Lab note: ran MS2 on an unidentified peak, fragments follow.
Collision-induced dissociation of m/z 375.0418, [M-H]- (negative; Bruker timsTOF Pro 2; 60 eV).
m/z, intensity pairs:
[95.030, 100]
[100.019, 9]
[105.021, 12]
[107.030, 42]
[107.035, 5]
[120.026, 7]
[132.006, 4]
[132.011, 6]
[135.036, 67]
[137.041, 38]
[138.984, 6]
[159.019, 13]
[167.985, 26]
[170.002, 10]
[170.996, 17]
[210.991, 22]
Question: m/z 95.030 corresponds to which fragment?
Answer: C6H4F-
Question: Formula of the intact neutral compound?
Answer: C15H10ClFN6O3
Question: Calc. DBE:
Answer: 13
Question: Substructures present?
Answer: amide; nitro; benzene ring; aryl fluoride; aryl chloride
Question: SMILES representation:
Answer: O=C(Cn1nnc(-c2ccc(F)cc2)n1)Nc1ccc([N+](=O)[O-])cc1Cl
